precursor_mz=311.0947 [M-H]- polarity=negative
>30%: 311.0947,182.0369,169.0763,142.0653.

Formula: C18H17ClN2O
Groups: amide, benzene ring, indole, aryl chloride
Smiles: O=C(CCc1ccc2cc[nH]c2c1)NCc1cccc(Cl)c1
Name: N-[(3-CHLOROPHENYL)METHYL]-3-(1H-INDOL-6-YL)PROPANAMIDE
Instrument: Orbitrap ID-X
Collision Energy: 45% (normalized)
